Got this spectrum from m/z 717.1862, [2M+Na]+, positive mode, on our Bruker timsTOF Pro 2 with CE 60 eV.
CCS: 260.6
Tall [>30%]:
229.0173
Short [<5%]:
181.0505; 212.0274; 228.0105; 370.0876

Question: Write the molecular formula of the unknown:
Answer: C21H17NO2S
Question: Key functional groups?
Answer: benzene ring
Question: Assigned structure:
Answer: O=S(Cc1cc(-c2ccccc2)on1)Cc1cccc2ccccc12
